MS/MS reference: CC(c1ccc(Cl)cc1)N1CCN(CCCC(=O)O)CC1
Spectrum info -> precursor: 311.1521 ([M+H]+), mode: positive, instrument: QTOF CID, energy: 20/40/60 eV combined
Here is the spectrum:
{"mz_values": [311.153, 173.129, 155.119, 139.032, 112.076, 103.055, 87.045, 77.040],
 "intensity_values": [35, 55, 6, 100, 4, 49, 4, 10]}
